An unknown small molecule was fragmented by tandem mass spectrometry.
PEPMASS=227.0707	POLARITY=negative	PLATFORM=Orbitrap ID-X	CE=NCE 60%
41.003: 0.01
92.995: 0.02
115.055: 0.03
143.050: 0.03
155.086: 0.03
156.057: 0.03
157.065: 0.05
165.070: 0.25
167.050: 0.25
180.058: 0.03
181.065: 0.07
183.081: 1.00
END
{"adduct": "[M-H]-", "neutral_losses": "CO2 (carbon dioxide) to 183.081, CH2O2 (formic acid (or H2O + CO)) to 181.065", "formula": "C14H12O3", "smiles": "O=C(O)C1COc2ccc3ccccc3c2C1", "name": "2,3-dihydro-1H-benzo[f]chromene-2-carboxylic acid"}
